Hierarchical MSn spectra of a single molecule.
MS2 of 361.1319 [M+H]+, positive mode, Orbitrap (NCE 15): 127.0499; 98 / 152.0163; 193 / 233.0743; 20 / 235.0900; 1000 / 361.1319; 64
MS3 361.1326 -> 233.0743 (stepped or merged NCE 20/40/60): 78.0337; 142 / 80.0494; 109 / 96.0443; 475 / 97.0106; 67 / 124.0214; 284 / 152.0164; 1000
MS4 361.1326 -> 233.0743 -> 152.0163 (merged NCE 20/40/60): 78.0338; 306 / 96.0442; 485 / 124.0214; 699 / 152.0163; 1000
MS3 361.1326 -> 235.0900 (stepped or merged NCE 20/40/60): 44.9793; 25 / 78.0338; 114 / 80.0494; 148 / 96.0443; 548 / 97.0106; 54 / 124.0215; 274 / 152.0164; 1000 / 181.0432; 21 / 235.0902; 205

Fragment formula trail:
C17H21N4O3S+ -(C5H8N2O2)-> C12H13N2OS+ -(C5H7N)-> C7H6NOS+
C17H21N4O3S+ -(C5H6N2O2)-> C12H15N2OS+
FORMULA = C17H20N4O3S
SMILES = COc1cnc(OC2CCN(C(=O)c3cccnc3SC)CC2)nc1
NAME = 5-methoxy-2-({1-[2-(methylsulfanyl)pyridine-3-carbonyl]piperidin-4-yl}oxy)pyrimidine
